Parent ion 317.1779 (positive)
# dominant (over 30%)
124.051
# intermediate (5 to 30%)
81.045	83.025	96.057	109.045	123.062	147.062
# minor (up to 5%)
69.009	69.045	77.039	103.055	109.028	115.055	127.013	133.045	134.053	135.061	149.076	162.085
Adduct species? [M+H]+. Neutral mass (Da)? 316.1699. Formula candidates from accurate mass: C17H21FN4O (+2.2 ppm), C17H29FS2 (+3.6 ppm), C18H30Cl2 (-5.8 ppm), C10H18F2N10 (+7.0 ppm); 24 CHNOPSFCl formulas within 10 ppm. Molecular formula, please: C17H21FN4O. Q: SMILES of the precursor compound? Cc1cc(F)ccc1C1CCN(C(=O)Nc2ccnn2C)CC1. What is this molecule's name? 4-(4-fluoro-2-methylphenyl)-N-(1-methyl-1H-pyrazol-5-yl)piperidine-1-carboxamide. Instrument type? Bruker timsTOF Pro 2. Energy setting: 60 eV. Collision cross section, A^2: 185.6.
